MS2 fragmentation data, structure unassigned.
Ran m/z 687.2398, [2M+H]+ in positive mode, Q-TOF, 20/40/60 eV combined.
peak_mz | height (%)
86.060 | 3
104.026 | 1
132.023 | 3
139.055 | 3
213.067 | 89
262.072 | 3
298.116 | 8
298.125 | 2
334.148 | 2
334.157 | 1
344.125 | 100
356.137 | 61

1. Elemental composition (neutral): C17H17N3O5
2. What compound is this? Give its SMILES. O=C(O)C1CN(C(=O)c2ccc(-c3nc(C4CC4)no3)cc2)CCO1
